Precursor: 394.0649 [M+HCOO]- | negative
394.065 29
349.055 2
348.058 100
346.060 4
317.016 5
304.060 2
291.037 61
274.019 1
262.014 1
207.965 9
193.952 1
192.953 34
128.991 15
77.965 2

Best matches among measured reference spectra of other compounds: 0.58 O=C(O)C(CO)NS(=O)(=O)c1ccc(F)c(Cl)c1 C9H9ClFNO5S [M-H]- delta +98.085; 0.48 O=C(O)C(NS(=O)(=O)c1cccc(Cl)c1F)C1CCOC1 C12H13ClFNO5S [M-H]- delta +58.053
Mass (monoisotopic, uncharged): 349.0663
What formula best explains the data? C13H17ClFN3O3S
Structure, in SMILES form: CNC(=O)NC1CCCN(S(=O)(=O)c2ccc(F)c(Cl)c2)C1
Which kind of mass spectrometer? Bruker timsTOF Pro 2
CE: stepped 20/40/60 eV
Collision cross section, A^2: 177.9
